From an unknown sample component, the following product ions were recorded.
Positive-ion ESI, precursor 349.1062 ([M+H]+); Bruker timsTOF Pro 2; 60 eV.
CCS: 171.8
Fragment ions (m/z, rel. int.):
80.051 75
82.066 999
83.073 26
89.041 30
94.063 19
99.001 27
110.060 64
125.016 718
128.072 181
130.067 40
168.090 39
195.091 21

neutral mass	348.0989
formula	C16H17ClN4O3
groups	carboxylic acid; amide; benzene ring; aryl chloride
smiles	O=C(Cc1ccc(Cl)cc1)NC1CC(C(=O)O)CC1n1ccnn1
